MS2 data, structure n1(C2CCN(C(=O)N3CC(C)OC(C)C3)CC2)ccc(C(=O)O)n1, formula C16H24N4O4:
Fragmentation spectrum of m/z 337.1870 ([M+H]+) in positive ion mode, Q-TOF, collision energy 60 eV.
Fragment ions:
peaks:
  67.0541: 7
  84.0446: 23
  84.0818: 11
  95.0246: 100
  118.0525: 3
  121.0404: 7
  125.0349: 4
  142.0875: 3
  198.1071: 3
  204.0775: 3
